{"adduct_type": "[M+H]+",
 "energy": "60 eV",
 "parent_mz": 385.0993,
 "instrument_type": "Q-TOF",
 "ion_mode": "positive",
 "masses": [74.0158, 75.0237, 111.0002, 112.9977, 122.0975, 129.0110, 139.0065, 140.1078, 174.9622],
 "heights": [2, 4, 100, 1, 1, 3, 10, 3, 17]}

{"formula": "C17H21ClN2O4S", "smiles": "CN(CC(=O)N1CC2C3CCC(O3)C2C1)S(=O)(=O)c1ccc(Cl)cc1"}
